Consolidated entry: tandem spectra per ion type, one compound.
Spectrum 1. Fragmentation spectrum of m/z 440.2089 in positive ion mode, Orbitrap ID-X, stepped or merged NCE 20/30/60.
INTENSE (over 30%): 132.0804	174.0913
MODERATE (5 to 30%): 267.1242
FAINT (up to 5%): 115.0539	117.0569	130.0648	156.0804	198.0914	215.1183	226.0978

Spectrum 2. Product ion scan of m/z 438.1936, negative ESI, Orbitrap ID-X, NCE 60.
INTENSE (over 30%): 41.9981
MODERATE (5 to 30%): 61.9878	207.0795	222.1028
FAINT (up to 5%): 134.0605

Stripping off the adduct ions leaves 439.2016 from 440.2089 as [M+H]+, 439.2009 from 438.1936 as [M-H]-.
formula	C26H25N5O2
fragments	from the [M-H]- precursor, 222.1028 C14H12N3-, 207.0795 C13H9N3-, 41.9981 CNO-
smiles	c1c(-c2ccccc2)nc2c(c1C(=O)NC1CCN(C(C)=O)c3ccccc31)c(C)nn2C
